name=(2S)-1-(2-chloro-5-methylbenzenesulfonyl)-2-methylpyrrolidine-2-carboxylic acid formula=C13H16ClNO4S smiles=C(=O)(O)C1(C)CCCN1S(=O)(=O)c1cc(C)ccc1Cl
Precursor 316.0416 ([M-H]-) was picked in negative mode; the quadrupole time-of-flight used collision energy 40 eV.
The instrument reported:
77.9653	5
98.9300	24
99.0436	8
104.0487	4
125.0164	18
140.0268	27
188.9785	100
203.9886	35
CCS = 164.8
